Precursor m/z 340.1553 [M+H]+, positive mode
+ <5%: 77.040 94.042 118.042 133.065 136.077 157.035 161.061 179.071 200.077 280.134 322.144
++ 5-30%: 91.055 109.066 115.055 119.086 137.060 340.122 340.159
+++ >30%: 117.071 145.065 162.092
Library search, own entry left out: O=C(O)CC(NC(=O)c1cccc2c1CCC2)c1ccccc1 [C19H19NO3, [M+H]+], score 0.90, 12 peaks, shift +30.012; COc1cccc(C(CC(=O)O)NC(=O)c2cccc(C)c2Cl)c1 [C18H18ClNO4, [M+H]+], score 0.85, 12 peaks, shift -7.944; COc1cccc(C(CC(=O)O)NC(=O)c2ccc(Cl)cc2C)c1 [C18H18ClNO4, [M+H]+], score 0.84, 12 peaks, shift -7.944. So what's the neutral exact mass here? 339.1471. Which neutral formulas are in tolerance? C20H21NO4 (+2.8 ppm), C11H26N5O3PS (-4.1 ppm), C7H21ClF3N9O (-8.7 ppm), C16H23FN3O2P (-9.3 ppm); 47 CHNOPSFCl formulas within 10 ppm. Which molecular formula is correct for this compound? C20H21NO4. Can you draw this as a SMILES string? C1CCc2c1cccc2C(=O)NC(CC(=O)O)c1cccc(OC)c1. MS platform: Bruker timsTOF Pro 2. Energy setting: stepped 20/40/60 eV. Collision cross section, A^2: 265.9.
